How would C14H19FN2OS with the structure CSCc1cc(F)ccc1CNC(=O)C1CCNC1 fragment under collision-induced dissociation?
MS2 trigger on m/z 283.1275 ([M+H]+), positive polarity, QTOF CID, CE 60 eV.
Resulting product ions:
{"data": [[77.040, 163], [95.030, 28, "C6H4F+"], [97.046, 42, "C6H6F+"], [101.039, 27], [103.055, 281], [109.046, 61, "C7H6F+"], [121.046, 49, "C8H6F+"], [122.054, 24, "C8H7F+"], [123.061, 999, "C8H8F+"], [153.018, 51, "C8H6FS+"]]}
Collision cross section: 169.5
